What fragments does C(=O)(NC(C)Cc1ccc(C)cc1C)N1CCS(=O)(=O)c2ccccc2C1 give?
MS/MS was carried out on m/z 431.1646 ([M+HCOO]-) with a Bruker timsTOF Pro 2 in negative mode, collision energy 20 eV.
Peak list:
pic 132.082 / 167
pic 196.044 / 491
pic 321.197 / 81
pic 385.158 / 1000
pic 431.165 / 22
CCS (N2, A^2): 195.4
